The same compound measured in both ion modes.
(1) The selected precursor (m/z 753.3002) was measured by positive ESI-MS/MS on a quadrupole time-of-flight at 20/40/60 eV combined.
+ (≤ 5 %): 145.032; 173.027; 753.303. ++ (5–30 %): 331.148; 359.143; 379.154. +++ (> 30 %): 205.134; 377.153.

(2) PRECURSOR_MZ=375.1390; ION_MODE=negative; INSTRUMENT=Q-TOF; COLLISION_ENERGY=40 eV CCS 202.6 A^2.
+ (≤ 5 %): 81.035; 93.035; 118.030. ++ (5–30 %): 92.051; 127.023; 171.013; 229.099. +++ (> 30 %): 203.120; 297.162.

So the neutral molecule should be 376.1465 from 753.3002 as [2M+H]+; 376.1463 from 375.1390 as [M-H]-.
{"formula": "C19H24N2O4S", "fragments": "from the [2M+H]+ precursor, 377.153 C19H25N2O4S+; 359.143 C19H23N2O3S+; 205.134 C12H17N2O+; 173.027 C7H9O3S+; 145.032 C6H9O2S+", "name": "3-({[4-(cyclopentylcarbamoyl)phenyl]carbamoyl}methyl)thiolane-3-carboxylic acid", "smiles": "C(=O)(O)C1(CC(=O)Nc2ccc(C(=O)NC3CCCC3)cc2)CCSC1"}
